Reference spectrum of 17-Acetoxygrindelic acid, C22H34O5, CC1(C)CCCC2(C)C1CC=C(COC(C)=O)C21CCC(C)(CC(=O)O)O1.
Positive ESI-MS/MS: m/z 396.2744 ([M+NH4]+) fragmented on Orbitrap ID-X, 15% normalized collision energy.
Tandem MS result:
131.0703	11	C6H11O3+
157.0859	4	C8H13O3+
201.1638	100	C15H21+
241.1952	9	C18H25+
283.2058	5	C20H27O+
301.2164	18	C20H29O2+
319.2267	98	C20H31O3+
379.2476	5	C22H35O5+
